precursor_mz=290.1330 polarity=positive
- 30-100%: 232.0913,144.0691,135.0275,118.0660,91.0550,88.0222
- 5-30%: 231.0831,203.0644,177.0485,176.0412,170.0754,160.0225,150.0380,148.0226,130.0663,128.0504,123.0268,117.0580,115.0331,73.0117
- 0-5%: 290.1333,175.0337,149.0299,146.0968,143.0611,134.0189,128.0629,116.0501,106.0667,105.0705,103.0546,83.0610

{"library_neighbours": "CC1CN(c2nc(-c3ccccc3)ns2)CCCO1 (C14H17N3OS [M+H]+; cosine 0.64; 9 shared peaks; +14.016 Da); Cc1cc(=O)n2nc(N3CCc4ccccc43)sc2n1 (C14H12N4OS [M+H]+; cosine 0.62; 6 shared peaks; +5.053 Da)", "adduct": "[M+H]+", "formula": "C15H19N3OS", "fragments": "232.0913 C12H14N3S+, 118.0660 C8H8N+, 91.0550 C7H7+", "diagnostic_ions": "91.0550 = benzyl/tropylium", "smiles": "c1ccccc1C1CN(c2nc(CC)ns2)C(C)CO1", "name": "4-(3-ethyl-1,2,4-thiadiazol-5-yl)-5-methyl-2-phenylmorpholine", "instrument": "Bruker timsTOF Pro 2", "collision_energy": "40 eV", "ccs": "159.4"}
